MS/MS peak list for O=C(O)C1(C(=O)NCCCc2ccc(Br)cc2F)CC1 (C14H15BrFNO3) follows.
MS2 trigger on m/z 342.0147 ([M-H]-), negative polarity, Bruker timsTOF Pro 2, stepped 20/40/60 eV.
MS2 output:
      m/z      相対強度        帰属
 342.0159     1.000 C14H14BrFNO3-
  78.9195     0.917       Br-
 278.0197     0.759
 209.9926     0.133  C9H9BrN-
 198.0926     0.023 C13H12NO-
Collision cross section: 173.6
